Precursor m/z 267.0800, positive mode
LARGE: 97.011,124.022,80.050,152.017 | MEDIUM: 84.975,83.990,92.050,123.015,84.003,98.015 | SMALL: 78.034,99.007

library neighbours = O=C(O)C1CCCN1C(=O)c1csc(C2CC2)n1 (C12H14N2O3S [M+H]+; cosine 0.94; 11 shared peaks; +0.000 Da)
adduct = [M+H]+
neutral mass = 266.0725
candidate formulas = C12H14N2O3S (+0.8 ppm), C14H15ClO3 (+6.6 ppm), C12H11FN2O4 (+9.2 ppm); 32 CHNOPSFCl formulas within 10 ppm
formula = C12H14N2O3S
groups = carboxylic acid; amide; thiazole
smiles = O=C(O)CN(C(=O)c1csc(C2CC2)n1)C1CC1
instrument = Bruker timsTOF Pro 2
collision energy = 60 eV
ccs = 158.6
